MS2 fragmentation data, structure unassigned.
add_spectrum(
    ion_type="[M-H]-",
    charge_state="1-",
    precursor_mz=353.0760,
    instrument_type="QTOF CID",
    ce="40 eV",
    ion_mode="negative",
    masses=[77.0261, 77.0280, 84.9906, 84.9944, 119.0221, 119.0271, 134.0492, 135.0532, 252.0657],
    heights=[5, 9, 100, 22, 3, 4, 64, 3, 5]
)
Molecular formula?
C16H13F3N2O4
Can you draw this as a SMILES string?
CN(Cc1ccc(OC(F)(F)F)cc1)C(=O)c1ccc(C(=O)O)nc1
